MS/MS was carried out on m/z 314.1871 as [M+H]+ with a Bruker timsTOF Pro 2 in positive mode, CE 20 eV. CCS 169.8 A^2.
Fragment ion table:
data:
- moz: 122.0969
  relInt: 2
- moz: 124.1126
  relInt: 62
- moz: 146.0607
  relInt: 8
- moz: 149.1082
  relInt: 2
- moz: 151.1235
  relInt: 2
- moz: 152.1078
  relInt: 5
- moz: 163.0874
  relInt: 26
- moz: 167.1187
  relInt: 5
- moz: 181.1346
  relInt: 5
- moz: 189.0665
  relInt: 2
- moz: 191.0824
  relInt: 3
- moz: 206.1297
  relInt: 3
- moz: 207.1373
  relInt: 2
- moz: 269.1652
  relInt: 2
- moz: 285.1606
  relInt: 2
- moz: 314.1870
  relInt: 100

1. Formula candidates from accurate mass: C18H23N3O2 (+2.5 ppm), C8H24FN9OS (-3.3 ppm), C15H24F5N (-9.8 ppm); 25 CHNOPSFCl formulas within 10 ppm
2. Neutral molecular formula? C18H23N3O2
3. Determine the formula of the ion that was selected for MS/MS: C18H24N3O2+
4. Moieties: secondary amine, benzene ring, pyrrolidine
5. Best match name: rac-(3aR,7aS)-3a-{3-[(2-methylphenoxy)methyl]-1,2,4-oxadiazol-5-yl}-octahydro-1H-indole
6. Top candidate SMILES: Cc1ccccc1OCc1noc(C23CCCCC2NCC3)n1
